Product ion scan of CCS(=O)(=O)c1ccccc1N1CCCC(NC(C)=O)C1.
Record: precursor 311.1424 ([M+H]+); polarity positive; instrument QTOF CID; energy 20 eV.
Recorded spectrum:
84.081 0.04
126.092 0.51
159.105 0.12
198.059 0.03
218.142 0.15
252.106 0.24
269.133 0.04
311.143 1.00
